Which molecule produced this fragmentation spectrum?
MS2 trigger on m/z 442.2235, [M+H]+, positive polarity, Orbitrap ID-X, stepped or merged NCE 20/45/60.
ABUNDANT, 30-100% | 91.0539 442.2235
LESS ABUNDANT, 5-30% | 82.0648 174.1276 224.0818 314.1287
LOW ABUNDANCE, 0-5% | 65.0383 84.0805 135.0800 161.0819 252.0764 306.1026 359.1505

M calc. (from [M+H]+): 442.2235 - 1.0073 = 441.2162 Da
Mass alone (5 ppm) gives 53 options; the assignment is C26H27N5O2, error -0.6 ppm, RDBE 16.
Observed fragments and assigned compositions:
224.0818 C13H10N3O+, loss of C13H18N2O
174.1276 C12H16N+, loss of C14H12N4O2
91.0539 C7H7+, loss of C19H21N5O2; benzyl/tropylium
84.0805 C5H10N+, loss of C21H18N4O2; tetrahydropyridinium (piperidine type)
82.0648 C5H8N+, loss of C21H20N4O2
Pieces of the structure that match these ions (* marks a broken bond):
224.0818 *Cn1c(=O)n(-c2ccccc2)c2ncccc21
174.1276 *C1CCN(Cc2ccccc2)CC1
91.0539 *Cc1ccccc1
84.0805 *C1CCN(*)CC1
Verdict: N-(1-BENZYLPIPERIDIN-4-YL)-2-{2-OXO-3-PHENYL-1H,2H,3H-IMIDAZO[4,5-B]PYRIDIN-1-YL}ACETAMIDE, formula C26H27N5O2, SMILES O=C(Cn1c(=O)n(-c2ccccc2)c2ncccc21)NC1CCN(Cc2ccccc2)CC1.
